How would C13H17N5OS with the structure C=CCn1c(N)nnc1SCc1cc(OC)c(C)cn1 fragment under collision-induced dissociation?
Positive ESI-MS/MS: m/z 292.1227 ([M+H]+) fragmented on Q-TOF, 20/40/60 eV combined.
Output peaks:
168.0482  100 [C8H10NOS+]
125.0827  43 [C5H9N4+]
292.1232  22 [C13H18N5OS+]
137.0838  9
124.0219  8 [C6H6NS+]
153.0248  8 [C5H5N4S+]
136.0762  8 [C8H10NO+]
125.0298  7 [C6H7NS+]
CCS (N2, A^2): 168.1
